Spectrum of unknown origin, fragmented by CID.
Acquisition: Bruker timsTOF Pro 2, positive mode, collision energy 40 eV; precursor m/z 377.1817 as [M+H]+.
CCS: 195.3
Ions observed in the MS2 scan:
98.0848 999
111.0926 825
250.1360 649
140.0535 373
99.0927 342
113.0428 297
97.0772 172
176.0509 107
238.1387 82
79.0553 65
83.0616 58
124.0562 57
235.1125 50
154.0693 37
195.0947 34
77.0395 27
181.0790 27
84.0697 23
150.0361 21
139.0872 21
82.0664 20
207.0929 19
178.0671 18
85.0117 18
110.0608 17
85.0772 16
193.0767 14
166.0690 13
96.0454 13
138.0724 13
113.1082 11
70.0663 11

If [M+H]+ is correct, the neutral compound is 377.1817 - 1.0073 = 376.1744 Da.
Of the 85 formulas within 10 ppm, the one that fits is C19H25FN4OS (+3.0 ppm, RDBE 9).
Assign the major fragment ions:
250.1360 C13H17FN3O+, loss of C6H9NS
111.0926 C6H11N2+, loss of C13H15FN2OS
99.0927 C5H11N2+, loss of C14H15FN2OS
98.0848 C5H10N2+, loss of C14H16FN2OS
97.0772 C5H9N2+, loss of C14H17FN2OS
Verdict: CC(C)c1cnc(CN2CCN(CC(=O)Nc3ccccc3F)CC2)s1 (formula C19H25FN4OS).
